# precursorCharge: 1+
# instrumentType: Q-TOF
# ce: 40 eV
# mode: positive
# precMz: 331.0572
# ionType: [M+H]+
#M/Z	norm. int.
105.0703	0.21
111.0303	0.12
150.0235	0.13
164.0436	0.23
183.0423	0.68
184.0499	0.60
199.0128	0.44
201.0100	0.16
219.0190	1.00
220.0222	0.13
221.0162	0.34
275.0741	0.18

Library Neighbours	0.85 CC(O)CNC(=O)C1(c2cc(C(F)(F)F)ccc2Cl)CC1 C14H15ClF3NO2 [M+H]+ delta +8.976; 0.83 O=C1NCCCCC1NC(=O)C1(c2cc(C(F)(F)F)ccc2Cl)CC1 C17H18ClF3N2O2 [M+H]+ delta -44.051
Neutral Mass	330.0495
Candidate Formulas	C13H10ClF3N4O (+1.2 ppm), C14H16FO4PS (+2.5 ppm), C15H11ClN4O3 (-6.2 ppm), C14H13F3N2S2 (+8.2 ppm); 105 CHNOPSFCl formulas within 10 ppm
Formula	C13H10ClF3N4O
Smiles	O=C(Nc1nnc[nH]1)C1(c2cc(C(F)(F)F)ccc2Cl)CC1
